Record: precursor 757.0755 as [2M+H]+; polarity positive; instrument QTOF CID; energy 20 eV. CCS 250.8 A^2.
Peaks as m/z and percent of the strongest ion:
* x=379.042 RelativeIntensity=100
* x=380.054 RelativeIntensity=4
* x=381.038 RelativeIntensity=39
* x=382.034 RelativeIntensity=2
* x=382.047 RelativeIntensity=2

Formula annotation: C16H9ClF2N4O3
